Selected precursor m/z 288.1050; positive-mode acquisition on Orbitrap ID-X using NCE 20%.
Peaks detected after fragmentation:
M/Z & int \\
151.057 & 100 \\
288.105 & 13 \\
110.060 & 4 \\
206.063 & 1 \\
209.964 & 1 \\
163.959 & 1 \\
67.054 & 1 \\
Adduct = [M+H-H2O]+
Neutral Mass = 305.1086
Precursor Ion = C16H18NO2S+
Formula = C16H19NO3S
Rdbe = 8
Smiles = c1ccsc1C1(C(=O)NCC(O)c2ccoc2)CCCC1
